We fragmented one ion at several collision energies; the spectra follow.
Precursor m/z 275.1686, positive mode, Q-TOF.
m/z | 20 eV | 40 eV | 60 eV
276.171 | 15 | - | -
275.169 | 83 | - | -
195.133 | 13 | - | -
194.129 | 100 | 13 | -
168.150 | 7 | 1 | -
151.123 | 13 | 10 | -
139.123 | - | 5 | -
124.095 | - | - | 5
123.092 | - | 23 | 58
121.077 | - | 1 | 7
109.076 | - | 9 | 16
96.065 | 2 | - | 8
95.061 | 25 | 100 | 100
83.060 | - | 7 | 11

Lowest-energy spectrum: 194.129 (C10H16N3O+) on top. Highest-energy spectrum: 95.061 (C5H7N2+) on top.
1. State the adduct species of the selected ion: [M+H]+
2. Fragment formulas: 194.129 C10H16N3O+, 151.123 C9H15N2+, 123.092 C7H11N2+, 109.076 C6H9N2+, 95.061 C5H7N2+, 83.060 C4H7N2+
3. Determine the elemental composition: C12H20F2N4O
4. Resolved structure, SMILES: CC(C)C(CNC(=O)NCC(F)F)c1ccnn1C
